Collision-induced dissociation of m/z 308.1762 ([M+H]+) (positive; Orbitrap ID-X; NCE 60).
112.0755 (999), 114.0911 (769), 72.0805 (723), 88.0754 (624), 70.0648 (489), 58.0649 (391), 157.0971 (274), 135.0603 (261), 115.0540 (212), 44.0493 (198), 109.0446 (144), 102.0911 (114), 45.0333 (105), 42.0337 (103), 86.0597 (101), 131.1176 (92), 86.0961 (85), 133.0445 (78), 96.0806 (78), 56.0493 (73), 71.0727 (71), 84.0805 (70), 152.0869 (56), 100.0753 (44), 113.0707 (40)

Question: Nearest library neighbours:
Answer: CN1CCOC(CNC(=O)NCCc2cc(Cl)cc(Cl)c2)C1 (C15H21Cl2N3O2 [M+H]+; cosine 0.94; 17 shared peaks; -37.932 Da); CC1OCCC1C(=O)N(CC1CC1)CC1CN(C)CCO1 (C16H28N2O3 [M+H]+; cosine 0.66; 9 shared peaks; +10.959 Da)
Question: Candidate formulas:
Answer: C11H23ClFN7 (+0.6 ppm), C16H22FN3O2 (-2.2 ppm), C9H19F2N9O (+2.8 ppm); 9 CHNOPSFCl formulas within 5 ppm
Question: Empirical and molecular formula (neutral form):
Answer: C16H22FN3O2
Question: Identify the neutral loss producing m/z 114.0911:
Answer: C10H11FN2O
Question: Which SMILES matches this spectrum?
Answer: CN1CCOC(CNC(=O)NC2CC2c2cccc(F)c2)C1
